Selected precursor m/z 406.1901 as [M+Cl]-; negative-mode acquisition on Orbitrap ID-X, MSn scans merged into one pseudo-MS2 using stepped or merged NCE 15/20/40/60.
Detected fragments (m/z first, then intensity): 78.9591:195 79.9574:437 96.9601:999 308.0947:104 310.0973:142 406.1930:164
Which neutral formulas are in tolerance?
C21H29N3O3 (-0.5 ppm), C15H35Cl2N5O (-3.1 ppm), C18H30FN3O4 (-3.6 ppm); 21 CHNOPSFCl formulas within 5 ppm
Elemental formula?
C21H29N3O3
SMILES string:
CC(C)OCc1ccccc1CC(=O)NC1CC(Cn2cccn2)CC1O
